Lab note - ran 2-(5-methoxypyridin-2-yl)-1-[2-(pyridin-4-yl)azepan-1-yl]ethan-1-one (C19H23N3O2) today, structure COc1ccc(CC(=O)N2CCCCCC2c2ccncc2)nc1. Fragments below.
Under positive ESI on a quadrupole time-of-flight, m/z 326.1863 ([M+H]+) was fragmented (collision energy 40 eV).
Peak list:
80.050:10[C5H6N+] 93.058:20[C6H7N+] 98.097:20[C6H12N+] 106.065:25[C7H8N+] 107.062:7[C6H7N2+] 118.028:7[C7H4NO+] 118.065:24[C8H8N+] 120.044:11[C7H6NO+] 123.068:23[C7H9NO+] 129.070:6[C10H9+] 131.074:5[C9H9N+] 132.081:13[C9H10N+] 150.055:86[C8H8NO2+] 160.111:19[C11H14N+] 175.123:14[C11H15N2+] 176.131:17[C11H16N2+] 177.140:11[C11H17N2+] 203.118:100[C12H15N2O+] 205.134:6[C12H17N2O+] 326.187:12[C19H24N3O2+]
Collision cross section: 257.8
